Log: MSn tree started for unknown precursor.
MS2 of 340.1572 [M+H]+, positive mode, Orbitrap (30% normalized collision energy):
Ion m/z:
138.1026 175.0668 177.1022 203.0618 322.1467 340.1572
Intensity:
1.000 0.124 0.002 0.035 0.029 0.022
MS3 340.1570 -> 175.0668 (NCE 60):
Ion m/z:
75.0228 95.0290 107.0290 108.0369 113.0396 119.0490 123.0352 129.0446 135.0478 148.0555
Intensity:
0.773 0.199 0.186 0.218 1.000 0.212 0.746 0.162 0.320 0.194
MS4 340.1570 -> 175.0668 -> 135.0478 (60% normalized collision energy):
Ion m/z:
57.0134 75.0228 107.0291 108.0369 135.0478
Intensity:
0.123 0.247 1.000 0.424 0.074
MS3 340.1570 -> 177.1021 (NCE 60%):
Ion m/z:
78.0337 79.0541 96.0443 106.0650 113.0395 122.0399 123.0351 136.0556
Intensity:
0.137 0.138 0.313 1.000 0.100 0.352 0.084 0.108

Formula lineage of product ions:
C18H19FN5O+ -(C8H11N3O)-> C10H8FN2+ -(C2H2N)-> C8H6FN+
- Formula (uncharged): C18H18FN5O
- Translate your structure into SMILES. O=C(Cc1ccn(-c2ccc(F)cc2)n1)Nc1cc2n(n1)CCCC2
